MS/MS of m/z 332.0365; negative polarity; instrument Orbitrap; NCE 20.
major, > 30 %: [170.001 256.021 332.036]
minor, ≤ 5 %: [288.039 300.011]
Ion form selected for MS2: [M-H]-
Monoisotopic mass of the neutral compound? 333.0438
What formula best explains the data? C13H16ClNO5S
Peak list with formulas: 300.011 C12H11ClNO4S-; 256.021 C11H11ClNO2S-; 170.001 C7H5ClNO2-
Structure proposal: COC(CS(=O)(=O)Nc1ccc(Cl)cc1C(=O)O)C1CC1
